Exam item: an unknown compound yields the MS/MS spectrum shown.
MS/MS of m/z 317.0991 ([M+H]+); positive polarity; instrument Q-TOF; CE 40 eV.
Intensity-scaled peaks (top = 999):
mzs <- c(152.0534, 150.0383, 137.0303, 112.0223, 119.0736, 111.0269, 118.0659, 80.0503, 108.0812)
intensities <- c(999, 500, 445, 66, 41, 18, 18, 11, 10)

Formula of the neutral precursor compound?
C13H20N2O3S2
Enter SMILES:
COCC1(S(=O)(=O)NC(c2nc(C)cs2)C2CC2)CC1
